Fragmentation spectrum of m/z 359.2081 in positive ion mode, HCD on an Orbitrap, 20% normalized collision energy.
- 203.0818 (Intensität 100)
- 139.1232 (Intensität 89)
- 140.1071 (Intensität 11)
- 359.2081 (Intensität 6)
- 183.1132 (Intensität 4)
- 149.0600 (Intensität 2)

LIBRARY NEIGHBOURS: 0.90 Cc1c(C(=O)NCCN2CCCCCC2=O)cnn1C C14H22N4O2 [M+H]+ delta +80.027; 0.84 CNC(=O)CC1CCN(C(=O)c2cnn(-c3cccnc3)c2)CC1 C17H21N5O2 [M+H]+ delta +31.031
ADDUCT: [M+H]+
NEUTRAL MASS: 358.2005
FORMULA: C19H26N4O3
FRAGMENTS: 203.0818 C11H11N2O2+, 183.1132 C9H15N2O2+, 140.1071 C8H14NO+, 139.1232 C8H15N2+
SMILES: N1C(=O)CCN(C)c2ccc(C(=O)NCC(C)N3CCCCC3=O)cc21
